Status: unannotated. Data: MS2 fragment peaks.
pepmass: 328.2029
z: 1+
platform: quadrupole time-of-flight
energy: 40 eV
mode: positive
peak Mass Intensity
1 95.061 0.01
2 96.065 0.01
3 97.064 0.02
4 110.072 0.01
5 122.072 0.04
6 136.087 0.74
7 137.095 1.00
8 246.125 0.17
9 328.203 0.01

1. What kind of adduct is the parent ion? [M+H]+
2. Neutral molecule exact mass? 327.1947
3. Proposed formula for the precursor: C19H26N3O2+
4. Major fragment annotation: 246.125 C13H16N3O2+; 137.095 C9H13O+; 136.087 C7H10N3+; 122.072 C6H8N3+
5. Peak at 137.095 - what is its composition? C9H13O+
6. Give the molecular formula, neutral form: C19H25N3O2
7. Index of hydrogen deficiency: 9
8. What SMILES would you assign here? c1cc(OC2CCCCC2)ccc1OCc1nnc2n1CCCC2
